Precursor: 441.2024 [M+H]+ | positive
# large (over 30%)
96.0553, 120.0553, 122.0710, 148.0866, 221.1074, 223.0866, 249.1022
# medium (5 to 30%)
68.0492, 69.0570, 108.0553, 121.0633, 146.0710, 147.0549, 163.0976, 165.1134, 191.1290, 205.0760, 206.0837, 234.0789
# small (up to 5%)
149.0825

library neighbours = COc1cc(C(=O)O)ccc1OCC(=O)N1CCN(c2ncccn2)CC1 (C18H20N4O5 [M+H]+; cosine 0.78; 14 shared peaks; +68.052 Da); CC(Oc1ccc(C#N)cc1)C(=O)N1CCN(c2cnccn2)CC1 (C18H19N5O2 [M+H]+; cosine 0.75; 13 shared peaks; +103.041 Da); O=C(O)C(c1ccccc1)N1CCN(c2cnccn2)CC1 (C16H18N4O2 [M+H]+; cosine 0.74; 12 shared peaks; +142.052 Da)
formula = C25H24N6O2
groups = amide; benzene ring; piperazine; pyrimidine
name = 1-[4-(PYRIMIDIN-2-YL)PIPERAZIN-1-YL]-2-[4-(QUINOXALIN-2-YL)PHENOXY]PROPAN-1-ONE
smiles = CC(Oc1ccc(-c2cnc3ccccc3n2)cc1)C(=O)N1CCN(c2ncccn2)CC1
instrument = Orbitrap ID-X
collision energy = NCE 60%
